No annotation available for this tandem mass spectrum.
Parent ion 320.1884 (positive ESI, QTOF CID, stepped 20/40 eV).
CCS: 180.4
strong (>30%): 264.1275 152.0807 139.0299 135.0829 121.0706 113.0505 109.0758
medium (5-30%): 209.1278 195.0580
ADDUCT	[M+H]+
FORMULA	C16H22FN5O
SMILES	Cc1nn(C(C)(C)C)cc1C(C)NC(=O)Nc1ccncc1F
NAME	3-[1-(1-tert-butyl-3-methyl-1H-pyrazol-4-yl)ethyl]-1-(3-fluoropyridin-4-yl)urea
